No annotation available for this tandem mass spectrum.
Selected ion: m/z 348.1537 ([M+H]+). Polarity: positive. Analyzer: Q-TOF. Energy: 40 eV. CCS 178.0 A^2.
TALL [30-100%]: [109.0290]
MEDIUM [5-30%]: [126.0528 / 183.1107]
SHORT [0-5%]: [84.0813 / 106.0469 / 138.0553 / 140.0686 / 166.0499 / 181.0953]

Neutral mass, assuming [M+H]+: 348.1537 - 1.0073 = 347.1464 Da.
Exam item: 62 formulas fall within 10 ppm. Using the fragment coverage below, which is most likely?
C10H18FN9O4 -0.4 ppm, 100%
C15H20F3N3O3 +2.2 ppm, 100%
C13H17N9O3 +2.8 ppm, 100%
C12H21N5O7 +6.7 ppm, 100%
Fragment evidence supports C15H20F3N3O3 and C13H17N9O3 equally; accepted formula C15H20F3N3O3 at +2.2 ppm with RDBE 6.
Interpretation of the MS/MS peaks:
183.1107 C7H14F3N2+, loss of C8H7NO3
126.0528 C4H7F3N+, loss of C11H14N2O3
Portions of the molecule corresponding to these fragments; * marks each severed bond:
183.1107 *N1CCN(CC(F)(F)F)C(C)C1
So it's Cc1occc1C(=O)NCC(=O)N1CCN(CC(F)(F)F)C(C)C1, which fits C15H20F3N3O3.
